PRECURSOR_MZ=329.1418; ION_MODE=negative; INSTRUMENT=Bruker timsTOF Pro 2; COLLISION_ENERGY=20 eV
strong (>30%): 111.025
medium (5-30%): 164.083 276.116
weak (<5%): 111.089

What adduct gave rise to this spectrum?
[M-H]-
Assigned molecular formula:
C17H19FN4O2
Key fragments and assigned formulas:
276.116 C14H15FN3O2-; 164.083 C8H10N3O-; 111.025 C6H4FO-
Anyone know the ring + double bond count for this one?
10
Give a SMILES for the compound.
Cc1cc(NC(=O)CCCOc2cccc(F)c2)n(CCC#N)n1
